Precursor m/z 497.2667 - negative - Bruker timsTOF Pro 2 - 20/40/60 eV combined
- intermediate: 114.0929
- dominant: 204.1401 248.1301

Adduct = [2M-H]-
Neutral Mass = 249.1365
Formula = C14H19NO3
Fragments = 248.1301 C14H18NO3-; 204.1401 C13H18NO-; 114.0929 C6H12NO-
Groups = carboxylic acid; amide; benzene ring
Smiles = CC(C)C(C)C(=O)NCc1cccc(C(=O)O)c1
